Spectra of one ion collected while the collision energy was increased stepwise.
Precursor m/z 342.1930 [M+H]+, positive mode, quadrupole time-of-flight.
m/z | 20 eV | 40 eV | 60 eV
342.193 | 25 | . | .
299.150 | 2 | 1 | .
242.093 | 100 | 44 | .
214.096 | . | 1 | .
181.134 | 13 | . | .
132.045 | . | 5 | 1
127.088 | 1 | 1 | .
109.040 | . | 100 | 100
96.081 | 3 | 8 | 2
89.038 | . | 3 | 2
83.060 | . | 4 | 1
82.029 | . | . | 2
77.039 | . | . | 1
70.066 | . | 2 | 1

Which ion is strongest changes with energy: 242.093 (C13H12N3O2+) at the low end, 109.040 (C5H5N2O+) at the high end.
Note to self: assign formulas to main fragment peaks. 242.093 C13H12N3O2+, 109.040 C5H5N2O+
Write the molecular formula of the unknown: C18H23N5O2
Output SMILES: CN1CCN(C(=O)c2ccc(CNC(=O)c3cnn(C)c3)cc2)CC1
